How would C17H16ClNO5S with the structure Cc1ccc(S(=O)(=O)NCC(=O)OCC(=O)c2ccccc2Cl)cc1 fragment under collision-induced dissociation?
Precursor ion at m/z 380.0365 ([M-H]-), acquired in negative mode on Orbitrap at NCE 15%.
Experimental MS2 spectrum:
153.010(3);155.016(100);169.005(3);170.027(83);198.022(7);210.022(5)
